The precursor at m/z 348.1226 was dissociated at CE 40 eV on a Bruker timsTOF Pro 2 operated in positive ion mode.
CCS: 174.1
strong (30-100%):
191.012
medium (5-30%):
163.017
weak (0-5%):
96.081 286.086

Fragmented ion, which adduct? [M+H]+. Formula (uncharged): C16H17F4NO3. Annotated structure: O=C(O)CC1CCCN(C(=O)c2cc(F)cc(C(F)(F)F)c2)CC1. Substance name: 2-{1-[3-fluoro-5-(trifluoromethyl)benzoyl]azepan-4-yl}acetic acid.
